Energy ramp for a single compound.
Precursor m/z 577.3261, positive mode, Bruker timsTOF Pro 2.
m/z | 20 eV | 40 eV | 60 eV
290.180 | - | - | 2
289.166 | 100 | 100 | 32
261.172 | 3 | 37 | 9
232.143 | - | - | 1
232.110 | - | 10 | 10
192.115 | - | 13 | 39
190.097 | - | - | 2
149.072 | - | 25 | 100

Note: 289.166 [C15H21N4O2+] is the top peak at low CE, replaced by 149.072 [C8H9N2O+] once the energy is high.
Precursor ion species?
[2M+H]+
Major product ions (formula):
289.166 C15H21N4O2+; 261.172 C14H21N4O+; 232.110 C12H14N3O2+; 192.115 C10H14N3O+; 149.072 C8H9N2O+
Predicted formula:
C15H20N4O2
Give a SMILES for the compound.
O=C(c1[nH]nc2c1CCCC2)N1CCN(C2CC2)C(=O)C1
Best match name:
1-cyclopropyl-4-(4,5,6,7-tetrahydro-2H-indazole-3-carbonyl)piperazin-2-one
